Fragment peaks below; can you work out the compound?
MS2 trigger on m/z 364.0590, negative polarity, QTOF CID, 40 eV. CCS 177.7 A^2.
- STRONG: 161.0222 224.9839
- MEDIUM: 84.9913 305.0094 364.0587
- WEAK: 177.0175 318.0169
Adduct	[M-H]-
Formula	C13H14F3N3O4S
Smiles	COCCn1cc(NS(=O)(=O)c2ccc(OC(F)(F)F)cc2)cn1
